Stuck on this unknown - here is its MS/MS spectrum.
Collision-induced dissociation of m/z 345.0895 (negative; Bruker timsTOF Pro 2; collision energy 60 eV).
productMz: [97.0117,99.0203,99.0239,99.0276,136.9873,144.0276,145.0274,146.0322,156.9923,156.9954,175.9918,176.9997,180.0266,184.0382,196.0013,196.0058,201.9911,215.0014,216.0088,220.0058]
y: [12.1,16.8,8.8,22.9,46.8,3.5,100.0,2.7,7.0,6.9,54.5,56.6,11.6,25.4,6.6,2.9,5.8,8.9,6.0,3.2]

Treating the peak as [M-H]- leaves a neutral of 345.0895 + 1.0073 = 346.0968 Da.
Of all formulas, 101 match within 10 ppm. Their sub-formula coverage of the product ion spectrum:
C15H17F3N2O2S +1.4 ppm, 99%
C14H16F2N2O6 -2.5 ppm, 95%
C11H19N6O3PS -2.7 ppm, 95%
Top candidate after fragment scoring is C15H17F3N2O2S at +1.4 ppm with RDBE 7.
Peak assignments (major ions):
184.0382 C9H5F3N-, loss of C6H11NO2S
180.0266 C9H4F2NO-, loss of C6H12FNOS
176.9997 C7H4F3S-, loss of C8H12N2O2
175.9918 C7H3F3S-, loss of C8H13N2O2
145.0274 C7H4F3-, loss of C8H12N2O2S
99.0276 C5H7S-, loss of C10H9F3N2O2
99.0203 C3H3N2O2-, loss of C12H13F3S
Each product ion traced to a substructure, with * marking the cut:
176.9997 *Sc1ccc(C(F)(F)F)cc1*
175.9918 *Sc1ccc(C(F)(F)F)cc1*
145.0274 *c1ccc(C(F)(F)F)cc1*
99.0276 *SC1CCCC1
Best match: C(F)(F)(F)c1ccc(SC2CCCC2)c(C(=O)NCC(N)=O)c1 [C15H17F3N2O2S]
